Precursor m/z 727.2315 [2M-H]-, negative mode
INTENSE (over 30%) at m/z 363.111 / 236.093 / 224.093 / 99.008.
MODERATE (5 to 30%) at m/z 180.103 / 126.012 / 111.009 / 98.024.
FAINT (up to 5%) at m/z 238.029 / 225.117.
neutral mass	364.1190
formula	C18H21ClN2O4
fragments	363.111 C18H20ClN2O4-, 236.093 C12H14NO4-, 224.093 C11H14NO4-, 180.103 C10H14NO2-, 126.012 C6H5ClN-, 98.024 C4H4NO2-
groups	carboxylic acid, amide, lactam, benzene ring, aryl chloride
smiles	O=C(O)C1CCC(NC(=O)C2CC(=O)N(c3ccccc3Cl)C2)CC1
name	4-[1-(2-chlorophenyl)-5-oxopyrrolidine-3-amido]cyclohexane-1-carboxylic acid
instrument	Bruker timsTOF Pro 2
collision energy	60 eV
ccs	269.8
